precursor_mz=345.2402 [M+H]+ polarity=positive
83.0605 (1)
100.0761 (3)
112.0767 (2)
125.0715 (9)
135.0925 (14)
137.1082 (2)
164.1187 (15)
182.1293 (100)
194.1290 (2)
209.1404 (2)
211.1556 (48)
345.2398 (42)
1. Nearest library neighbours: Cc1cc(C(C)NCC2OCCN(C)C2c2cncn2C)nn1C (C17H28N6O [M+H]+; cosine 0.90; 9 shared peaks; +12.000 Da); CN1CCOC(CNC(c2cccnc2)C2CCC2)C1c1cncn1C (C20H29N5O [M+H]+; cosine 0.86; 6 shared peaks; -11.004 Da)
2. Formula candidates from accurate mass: C18H28N6O (+1.3 ppm), C23H30F2 (+4.0 ppm), C19H33FO4 (-9.8 ppm); 19 CHNOPSFCl formulas within 10 ppm
3. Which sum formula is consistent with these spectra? C18H28N6O
4. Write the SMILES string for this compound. Cc1ncc(C(C)NCC2OCCN(C)C2c2cncn2C)c(C)n1
5. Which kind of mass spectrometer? Bruker timsTOF Pro 2
6. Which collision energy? 20 eV
7. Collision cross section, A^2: 179.3
